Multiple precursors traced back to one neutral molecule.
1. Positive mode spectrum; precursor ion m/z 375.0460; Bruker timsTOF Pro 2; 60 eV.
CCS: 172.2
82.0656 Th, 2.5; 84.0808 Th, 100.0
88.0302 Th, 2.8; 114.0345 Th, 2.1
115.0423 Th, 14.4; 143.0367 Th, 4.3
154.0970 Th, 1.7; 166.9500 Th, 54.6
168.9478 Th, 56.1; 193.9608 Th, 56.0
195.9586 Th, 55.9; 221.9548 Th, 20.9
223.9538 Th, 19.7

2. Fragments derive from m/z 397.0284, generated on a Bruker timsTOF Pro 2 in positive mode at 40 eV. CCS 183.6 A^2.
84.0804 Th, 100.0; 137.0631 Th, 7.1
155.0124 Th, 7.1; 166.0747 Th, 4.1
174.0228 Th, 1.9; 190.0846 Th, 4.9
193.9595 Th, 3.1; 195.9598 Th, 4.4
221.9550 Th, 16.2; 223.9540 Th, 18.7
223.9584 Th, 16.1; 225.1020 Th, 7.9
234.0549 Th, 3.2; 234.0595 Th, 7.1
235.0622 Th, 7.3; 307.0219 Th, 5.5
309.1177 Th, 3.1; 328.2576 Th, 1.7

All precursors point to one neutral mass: 374.0387 from 375.0460 as [M+H]+; 374.0392 from 397.0284 as [M+Na]+.
1. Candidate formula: C16H15BrN4O2
2. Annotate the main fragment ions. from the [M+Na]+ precursor, 235.0622 C13H7N4O+, 225.1020 C14H13N2O+, 221.9550 C9H5BrNO+, 193.9595 C8H5BrN+, 84.0804 C5H10N+
3. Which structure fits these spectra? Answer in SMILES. O=C(c1[nH]c2ccccc2c1Br)N1CCCCC1c1ncon1
4. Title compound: 3-bromo-2-[2-(1,2,4-oxadiazol-3-yl)piperidine-1-carbonyl]-1H-indole
